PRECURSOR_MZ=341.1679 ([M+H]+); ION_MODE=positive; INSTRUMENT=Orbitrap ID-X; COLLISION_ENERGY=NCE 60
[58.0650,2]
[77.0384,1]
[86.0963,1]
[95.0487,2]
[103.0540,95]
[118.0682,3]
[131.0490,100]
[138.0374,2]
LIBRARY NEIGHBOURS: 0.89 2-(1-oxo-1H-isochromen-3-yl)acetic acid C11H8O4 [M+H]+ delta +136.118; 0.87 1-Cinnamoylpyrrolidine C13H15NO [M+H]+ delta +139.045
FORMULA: C20H24N2OS
CLASS: Phenylpropanoids and polyketides > Cinnamic acids and derivatives > Cinnamic acid amides
SMILES: CN(C)CCCSc1ccccc1NC(=O)C=Cc1ccccc1
NAME: Cinanserin
